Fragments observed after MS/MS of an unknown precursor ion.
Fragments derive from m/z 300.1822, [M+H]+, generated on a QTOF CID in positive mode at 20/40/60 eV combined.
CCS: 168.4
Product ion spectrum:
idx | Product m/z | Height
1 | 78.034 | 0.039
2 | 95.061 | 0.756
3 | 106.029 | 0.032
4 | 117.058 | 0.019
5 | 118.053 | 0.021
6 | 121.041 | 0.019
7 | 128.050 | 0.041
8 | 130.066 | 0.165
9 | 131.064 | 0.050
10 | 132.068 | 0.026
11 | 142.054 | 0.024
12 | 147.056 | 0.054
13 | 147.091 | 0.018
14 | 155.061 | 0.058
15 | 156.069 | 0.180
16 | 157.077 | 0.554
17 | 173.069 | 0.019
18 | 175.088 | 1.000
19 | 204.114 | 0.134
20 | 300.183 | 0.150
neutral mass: 299.1746
precursor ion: C16H22N5O+
fragments: 204.114 C11H14N3O+; 175.088 C10H11N2O+; 157.077 C10H9N2+; 156.069 C10H8N2+; 155.061 C10H7N2+; 147.056 C8H7N2O+; 130.066 C9H8N+; 95.061 C5H7N2+
formula: C16H21N5O
rdbe: 9
groups: amide; aniline nitrogen; pyridine; pyrrolidine; pyrazole
smiles: CN(Cc1cnn(C)c1)C(=O)c1cccnc1N1CCCC1
